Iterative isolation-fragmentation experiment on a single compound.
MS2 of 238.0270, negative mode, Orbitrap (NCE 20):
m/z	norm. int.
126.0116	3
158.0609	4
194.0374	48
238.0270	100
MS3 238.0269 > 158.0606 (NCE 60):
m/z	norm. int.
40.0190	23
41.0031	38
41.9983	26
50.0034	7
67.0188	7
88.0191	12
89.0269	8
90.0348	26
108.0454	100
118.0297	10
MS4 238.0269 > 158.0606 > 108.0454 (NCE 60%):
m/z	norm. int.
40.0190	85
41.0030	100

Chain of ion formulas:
C11H9ClNO3- -(CHClO2)-> C10H8NO- -(C4H2)-> C6H6NO-
1. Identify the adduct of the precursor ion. [M-H]-
2. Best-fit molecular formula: C11H10ClNO3
3. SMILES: C1CC1C(=O)Nc1ccc(C(=O)O)c(Cl)c1
